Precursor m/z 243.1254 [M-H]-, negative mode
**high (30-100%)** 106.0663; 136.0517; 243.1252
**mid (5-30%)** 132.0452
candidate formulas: C13H16N4O (+1.1 ppm), C13H24S2 (+3.0 ppm), C10H17FN4O2 (-3.6 ppm), C7H18F2N4O3 (-8.3 ppm); 9 CHNOPSFCl formulas within 10 ppm
formula: C13H16N4O
fragments: 136.0517 C6H6N3O-, 132.0452 C8H6NO-, 106.0663 C7H8N-
rdbe: 8
smiles: Cc1cncc(CC(=O)Nc2[nH]nc(C)c2C)c1
instrument: Bruker timsTOF Pro 2
collision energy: 20/40/60 eV combined
ccs: 171.6
